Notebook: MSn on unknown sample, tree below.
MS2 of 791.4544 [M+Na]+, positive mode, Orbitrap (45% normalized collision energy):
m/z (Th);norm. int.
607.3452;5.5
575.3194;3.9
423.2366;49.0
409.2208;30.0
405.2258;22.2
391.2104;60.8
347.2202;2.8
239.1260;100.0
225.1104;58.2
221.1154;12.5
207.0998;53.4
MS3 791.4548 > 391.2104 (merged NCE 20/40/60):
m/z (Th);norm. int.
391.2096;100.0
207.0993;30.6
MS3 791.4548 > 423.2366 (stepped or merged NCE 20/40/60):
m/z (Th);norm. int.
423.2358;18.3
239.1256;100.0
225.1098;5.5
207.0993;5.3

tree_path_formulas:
C41H68NaO13+ -(C19H37NaO7)-> C22H31O6+
C41H68NaO13+ -(C18H33NaO6)-> C23H35O7+
Neutral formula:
C41H68O13
What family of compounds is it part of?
Carboxylic acids and derivatives / Tetracarboxylic acids and derivatives
Structure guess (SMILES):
CCC(O)CC1CCC(C(C)C(=O)OC(C)CC2CCC(C(C)C(=O)OC(C)CC3CCC(C(C)C(=O)OC(C)CC4CCC(C(C)C(=O)O)O4)O3)O2)O1
